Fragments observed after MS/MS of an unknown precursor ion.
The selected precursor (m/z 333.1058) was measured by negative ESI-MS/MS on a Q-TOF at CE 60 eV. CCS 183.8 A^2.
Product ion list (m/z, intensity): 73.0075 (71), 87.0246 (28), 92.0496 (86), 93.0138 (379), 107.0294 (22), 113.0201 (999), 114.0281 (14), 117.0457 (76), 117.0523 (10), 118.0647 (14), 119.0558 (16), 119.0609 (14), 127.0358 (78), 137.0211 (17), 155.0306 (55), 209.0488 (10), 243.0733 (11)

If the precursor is [M-H]-, then M = 333.1058 + 1.0073 = 334.1131 Da.
77 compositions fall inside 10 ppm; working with C17H16F2N2O3 (+0.5 ppm; RDBE 10).
Interpreting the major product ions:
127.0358 C7H5F2-, loss of C10H10N2O3
117.0457 C7H5N2-, loss of C10H10F2O3
113.0201 C6H3F2-, loss of C11H12N2O3
93.0138 C6H2F-, loss of C11H13FN2O3
92.0496 C6H6N-, loss of C11H9F2NO3
These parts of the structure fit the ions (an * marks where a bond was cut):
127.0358 *C(*)c1ccc(F)c(F)c1
113.0201 *c1ccc(F)c(F)c1
92.0496 *Cc1ncccc1*
The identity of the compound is c1c(C2CN(Cc3ncccc3C(=O)O)CCO2)ccc(F)c1F, formula C17H16F2N2O3.
Closely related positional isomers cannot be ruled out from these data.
